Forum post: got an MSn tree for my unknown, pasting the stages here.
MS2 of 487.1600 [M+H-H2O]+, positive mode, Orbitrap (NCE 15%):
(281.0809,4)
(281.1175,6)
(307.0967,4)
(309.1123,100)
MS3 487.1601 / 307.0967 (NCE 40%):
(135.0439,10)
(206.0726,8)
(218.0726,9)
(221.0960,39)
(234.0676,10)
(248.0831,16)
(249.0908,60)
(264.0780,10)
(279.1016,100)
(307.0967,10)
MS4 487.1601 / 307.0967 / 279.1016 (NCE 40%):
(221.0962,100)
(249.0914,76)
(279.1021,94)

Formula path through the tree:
C25H27O10+, minus C6H12O6 gives C19H15O4+, minus CO gives C18H15O3+
formula: C25H28O11
smiles: COc1cc(C(O)CCOC2OC(CO)C(O)C(O)C2O)cc2cc(-c3ccc4c(c3)OCO4)oc12
reported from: Styrax obassis
